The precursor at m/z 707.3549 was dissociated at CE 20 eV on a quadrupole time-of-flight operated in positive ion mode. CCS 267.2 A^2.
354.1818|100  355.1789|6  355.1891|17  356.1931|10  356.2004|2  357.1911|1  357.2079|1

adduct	[2M+H]+
formula	C20H23N3O3
precursor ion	C40H47N6O6+
